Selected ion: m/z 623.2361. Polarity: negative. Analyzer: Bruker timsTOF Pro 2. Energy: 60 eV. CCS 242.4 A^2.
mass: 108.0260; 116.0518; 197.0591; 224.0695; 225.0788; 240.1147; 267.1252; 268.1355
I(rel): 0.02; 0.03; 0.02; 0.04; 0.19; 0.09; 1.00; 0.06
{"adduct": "[2M-H]-", "formula": "C16H16N4O3", "smiles": "CC(C)(C(=O)O)n1cc(NC(=O)c2cccc(CC#N)c2)cn1", "name": "2-{4-[3-(cyanomethyl)benzamido]-1H-pyrazol-1-yl}-2-methylpropanoic acid"}
